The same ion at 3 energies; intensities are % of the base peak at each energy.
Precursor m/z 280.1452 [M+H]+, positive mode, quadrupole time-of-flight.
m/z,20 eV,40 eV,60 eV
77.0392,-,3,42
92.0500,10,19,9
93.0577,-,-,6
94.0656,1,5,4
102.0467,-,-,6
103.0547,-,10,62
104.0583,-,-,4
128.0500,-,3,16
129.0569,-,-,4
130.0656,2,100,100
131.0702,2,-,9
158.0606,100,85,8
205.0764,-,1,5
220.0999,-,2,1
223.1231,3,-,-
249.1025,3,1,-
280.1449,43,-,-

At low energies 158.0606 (C10H8NO+) dominates the spectrum; 130.0656 (C9H8N+) does so at high energies.
{"fragments": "158.0606 C10H8NO+, 130.0656 C9H8N+, 128.0500 C9H6N+, 92.0500 C6H6N+, 77.0392 C6H5+", "formula": "C17H17N3O", "smiles": "CN(Cc1cccnc1)C(=O)c1cccc2c1ccn2C"}
